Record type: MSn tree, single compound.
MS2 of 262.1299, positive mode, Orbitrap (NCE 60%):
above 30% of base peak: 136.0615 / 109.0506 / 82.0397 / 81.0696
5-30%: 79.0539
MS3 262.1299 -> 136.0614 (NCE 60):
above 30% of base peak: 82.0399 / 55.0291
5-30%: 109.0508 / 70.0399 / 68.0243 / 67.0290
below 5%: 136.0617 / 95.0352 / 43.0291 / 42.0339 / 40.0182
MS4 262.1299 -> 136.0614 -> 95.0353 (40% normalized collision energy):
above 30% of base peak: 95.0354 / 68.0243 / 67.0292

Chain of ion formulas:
C12H16N5O2+ -(C7H10O2)-> C5H6N5+ -(C2H3N)-> C3H3N4+
Question: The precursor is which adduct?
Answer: [M+H]+
Question: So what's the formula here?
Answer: C12H15N5O2
Question: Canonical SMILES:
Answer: C(=O)(O)C1CCC(Nc2nccn3cnnc23)CC1
